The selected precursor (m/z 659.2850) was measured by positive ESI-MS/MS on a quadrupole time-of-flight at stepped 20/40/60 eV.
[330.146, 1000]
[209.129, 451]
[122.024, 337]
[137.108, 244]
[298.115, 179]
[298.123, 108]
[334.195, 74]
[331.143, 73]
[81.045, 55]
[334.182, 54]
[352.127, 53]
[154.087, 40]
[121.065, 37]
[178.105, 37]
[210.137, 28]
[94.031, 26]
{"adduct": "[2M+H]+", "formula": "C17H19N3O4", "fragments": "330.146 C17H20N3O4+; 209.129 C11H17N2O2+; 154.087 C8H12NO2+; 137.108 C8H13N2+; 122.024 C6H4NO2+", "groups": "ester, amide, methoxy, pyridine, piperidine", "smiles": "COC(=O)c1cccn1C1CCN(C(=O)c2ccc(O)nc2)CC1", "name": "methyl 1-[1-(6-hydroxypyridine-3-carbonyl)piperidin-4-yl]-1H-pyrrole-2-carboxylate"}
